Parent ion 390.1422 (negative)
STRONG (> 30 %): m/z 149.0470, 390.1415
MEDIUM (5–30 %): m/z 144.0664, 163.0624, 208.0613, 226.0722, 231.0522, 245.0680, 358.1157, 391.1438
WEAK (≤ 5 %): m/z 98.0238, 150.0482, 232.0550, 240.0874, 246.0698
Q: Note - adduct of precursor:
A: [M-H]-
Q: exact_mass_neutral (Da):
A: 391.1492
Q: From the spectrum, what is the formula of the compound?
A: C17H21N5O6
Q: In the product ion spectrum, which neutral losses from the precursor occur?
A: CH4O (methanol) to 358.1157
Q: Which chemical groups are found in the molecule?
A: ester; amide; alcohol; methoxy; pyridine; piperidine; imidazole
Q: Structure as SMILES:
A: COC(=O)C1CC(O)CN(C(=O)CCC(=O)Nc2ccc3[nH]c(=O)[nH]c3n2)C1
Q: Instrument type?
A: Bruker timsTOF Pro 2
Q: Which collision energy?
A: 20 eV
Q: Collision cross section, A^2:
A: 191.0
